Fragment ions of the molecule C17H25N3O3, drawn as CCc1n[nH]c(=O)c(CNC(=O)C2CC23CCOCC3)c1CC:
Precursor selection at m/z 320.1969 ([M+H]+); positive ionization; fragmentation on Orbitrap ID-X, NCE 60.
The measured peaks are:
tall	91.0539 [C7H7+]; 93.0695 [C7H9+]; 95.0488 [C6H7O+]; 137.1071 [C8H13N2+]; 165.1021 [C9H13N2O+]
medium	53.0383 [C4H5+]; 55.0540 [C4H7+]; 67.0539 [C5H7+]; 77.0382 [C6H5+]; 81.0695 [C6H9+]; 82.0648 [C5H8N+]; 105.0444 [C6H5N2+]; 109.0757 [C6H9N2+]; 110.0597 [C6H8NO+]; 183.1128
short	55.0176 [C3H3O+]; 65.0382 [C5H5+]; 79.0539 [C6H7+]; 94.0648 [C6H8N+]; 103.0539 [C8H7+]
